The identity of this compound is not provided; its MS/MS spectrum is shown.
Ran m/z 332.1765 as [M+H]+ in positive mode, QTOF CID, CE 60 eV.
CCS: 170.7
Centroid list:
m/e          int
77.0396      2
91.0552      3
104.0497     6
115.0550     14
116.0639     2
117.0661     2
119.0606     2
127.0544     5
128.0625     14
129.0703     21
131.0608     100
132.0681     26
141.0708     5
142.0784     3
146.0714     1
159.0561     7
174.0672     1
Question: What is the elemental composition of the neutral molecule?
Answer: C21H21N3O
Question: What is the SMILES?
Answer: O=C(Cc1c[nH]c2ncccc12)NCC1CC12CCc1ccccc12
